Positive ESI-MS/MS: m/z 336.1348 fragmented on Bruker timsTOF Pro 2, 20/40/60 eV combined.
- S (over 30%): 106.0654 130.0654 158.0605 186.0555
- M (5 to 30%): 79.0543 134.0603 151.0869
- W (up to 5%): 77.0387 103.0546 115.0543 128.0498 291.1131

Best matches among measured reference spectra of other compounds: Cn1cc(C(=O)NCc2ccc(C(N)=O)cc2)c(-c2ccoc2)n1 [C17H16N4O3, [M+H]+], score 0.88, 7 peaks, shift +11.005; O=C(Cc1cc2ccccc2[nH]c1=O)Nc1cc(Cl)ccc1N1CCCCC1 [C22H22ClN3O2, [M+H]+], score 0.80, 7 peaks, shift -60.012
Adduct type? [M+H]+
Monoisotopic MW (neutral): 335.1270
Neutral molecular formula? C19H17N3O3
Does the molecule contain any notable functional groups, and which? amide; benzene ring; pyridine
Assigned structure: NC(=O)C(NC(=O)Cc1cc2ccccc2[nH]c1=O)c1ccccc1
